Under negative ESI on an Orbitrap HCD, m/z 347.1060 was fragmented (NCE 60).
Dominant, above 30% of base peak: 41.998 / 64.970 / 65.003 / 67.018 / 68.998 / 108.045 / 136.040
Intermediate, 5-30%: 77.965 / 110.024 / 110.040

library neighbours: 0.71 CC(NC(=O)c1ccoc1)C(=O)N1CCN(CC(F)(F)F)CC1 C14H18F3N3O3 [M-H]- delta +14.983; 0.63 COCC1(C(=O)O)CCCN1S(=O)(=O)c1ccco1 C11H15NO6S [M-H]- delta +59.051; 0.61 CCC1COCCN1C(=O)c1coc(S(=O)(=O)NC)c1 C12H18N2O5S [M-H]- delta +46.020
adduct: [M-H]-
neutral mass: 348.1144
candidate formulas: C20H16F4O (-1.3 ppm), C23H15F3 (+2.0 ppm), C17H20N2O4S (-3.2 ppm); 44 CHNOPSFCl formulas within 5 ppm
formula: C17H20N2O4S
diagnostic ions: 41.998 = cyanate
groups: amide; sulfonamide; benzene ring; pyrrolidine; furan
smiles: N1(C(=O)c2coc(S(=O)(=O)NC)c2)CCC(c2ccccc2C)C1
name: N-methyl-4-[3-(2-methylphenyl)pyrrolidine-1-carbonyl]furan-2-sulfonamide
